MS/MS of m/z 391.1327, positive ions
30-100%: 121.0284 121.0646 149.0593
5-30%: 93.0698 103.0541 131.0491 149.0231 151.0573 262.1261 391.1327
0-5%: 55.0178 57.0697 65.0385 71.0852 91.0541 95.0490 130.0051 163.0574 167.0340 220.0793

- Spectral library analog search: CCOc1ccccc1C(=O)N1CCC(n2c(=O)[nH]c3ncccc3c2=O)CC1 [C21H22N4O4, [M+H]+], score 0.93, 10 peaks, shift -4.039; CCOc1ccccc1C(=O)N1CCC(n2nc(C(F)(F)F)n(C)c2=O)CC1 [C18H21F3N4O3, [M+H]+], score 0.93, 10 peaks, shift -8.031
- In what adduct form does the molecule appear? [M+H]+
- Elemental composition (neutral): C19H22N2O5S
- What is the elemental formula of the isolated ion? C19H23N2O5S+
- SMILES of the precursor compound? CCOc1ccccc1C(=O)Nc1cc(N2CCCS2(=O)=O)ccc1OC
- Instrument: Orbitrap ID-X
- Energy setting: merged NCE 20/30/60
